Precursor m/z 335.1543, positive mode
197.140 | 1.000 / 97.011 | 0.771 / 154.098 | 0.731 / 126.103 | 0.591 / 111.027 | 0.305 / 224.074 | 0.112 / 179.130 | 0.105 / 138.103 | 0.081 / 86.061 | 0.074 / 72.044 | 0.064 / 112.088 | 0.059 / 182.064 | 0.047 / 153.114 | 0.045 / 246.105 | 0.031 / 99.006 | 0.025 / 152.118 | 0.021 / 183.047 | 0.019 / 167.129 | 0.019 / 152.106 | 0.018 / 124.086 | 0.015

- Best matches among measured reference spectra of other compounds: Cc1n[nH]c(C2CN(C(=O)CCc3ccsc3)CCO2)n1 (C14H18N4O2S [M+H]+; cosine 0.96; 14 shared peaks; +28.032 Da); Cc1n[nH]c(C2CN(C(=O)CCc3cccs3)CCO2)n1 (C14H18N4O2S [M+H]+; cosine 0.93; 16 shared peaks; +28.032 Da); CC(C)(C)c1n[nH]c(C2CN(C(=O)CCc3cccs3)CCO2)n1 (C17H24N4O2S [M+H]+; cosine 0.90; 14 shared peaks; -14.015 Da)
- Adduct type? [M+H]+
- Formula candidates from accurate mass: C11H25F2N2O5P (+0.3 ppm), C16H22N4O2S (+2.0 ppm), C9H22F3N6O2P (-7.1 ppm); 53 CHNOPSFCl formulas within 10 ppm
- Anyone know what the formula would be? C16H22N4O2S
- Note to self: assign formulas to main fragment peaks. 197.140 C9H17N4O+; 154.098 C7H12N3O+; 97.011 C5H5S+
- Rings/DBs: 8
- Identify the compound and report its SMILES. CCCc1n[nH]c(C2CN(C(=O)CCc3ccsc3)CCO2)n1
- Instrument: Bruker timsTOF Pro 2
- Energy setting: 40 eV
- CCS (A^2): 172.1
